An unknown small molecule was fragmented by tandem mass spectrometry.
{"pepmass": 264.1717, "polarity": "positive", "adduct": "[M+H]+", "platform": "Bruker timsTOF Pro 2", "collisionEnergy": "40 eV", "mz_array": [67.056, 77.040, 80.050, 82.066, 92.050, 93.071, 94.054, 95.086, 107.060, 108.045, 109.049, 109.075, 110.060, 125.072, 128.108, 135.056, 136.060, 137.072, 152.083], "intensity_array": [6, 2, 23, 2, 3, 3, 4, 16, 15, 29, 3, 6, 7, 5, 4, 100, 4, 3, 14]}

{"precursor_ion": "C14H22N3O2+", "formula": "C14H21N3O2", "smiles": "c1(CC)ncncc1C(=O)NC1CCC(CO)CC1"}
